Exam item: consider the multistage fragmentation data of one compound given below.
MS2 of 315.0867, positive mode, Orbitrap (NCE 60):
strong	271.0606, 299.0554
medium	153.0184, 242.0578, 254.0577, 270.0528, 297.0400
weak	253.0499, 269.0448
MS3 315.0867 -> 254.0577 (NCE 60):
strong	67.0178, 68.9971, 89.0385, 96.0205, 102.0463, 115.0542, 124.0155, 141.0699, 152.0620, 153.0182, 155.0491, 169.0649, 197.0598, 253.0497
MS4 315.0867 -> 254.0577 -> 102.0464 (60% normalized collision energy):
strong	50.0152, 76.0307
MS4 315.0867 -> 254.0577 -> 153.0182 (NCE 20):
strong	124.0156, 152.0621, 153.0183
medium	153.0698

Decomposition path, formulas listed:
C17H15O6+ -(C2H5O2)-> C15H10O4+ -(C7H4O4)-> C8H6+
Question: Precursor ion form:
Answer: [M+H]+
Question: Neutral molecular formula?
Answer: C17H14O6
Question: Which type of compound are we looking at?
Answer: Phenylpropanoids and polyketides > Flavonoids > O-methylated flavonoids
Question: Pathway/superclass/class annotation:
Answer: Shikimates and Phenylpropanoids; Flavonoids
Question: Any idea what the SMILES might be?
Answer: COc1ccc(-c2cc(=O)c3c(O)cc(O)cc3o2)cc1OC
Question: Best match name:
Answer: 4'-METHYLCHRYSOERIOL
Question: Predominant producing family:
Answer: Asteraceae
